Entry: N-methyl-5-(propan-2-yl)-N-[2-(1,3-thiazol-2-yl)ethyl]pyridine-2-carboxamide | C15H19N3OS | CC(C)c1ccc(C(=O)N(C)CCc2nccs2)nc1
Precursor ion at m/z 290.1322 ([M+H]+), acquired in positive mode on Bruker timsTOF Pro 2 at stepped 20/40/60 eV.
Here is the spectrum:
mz,intensity,formula
77.040,6,
91.055,7,C7H7+
93.071,10,
103.055,2,C8H7+
112.022,100,C5H6NS+
120.082,36,C8H10N+
138.093,4,
148.076,10,C9H10NO+
161.108,19,C10H13N2+
179.119,82,C10H15N2O+
290.133,11,C15H20N3OS+
CCS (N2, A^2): 168.3
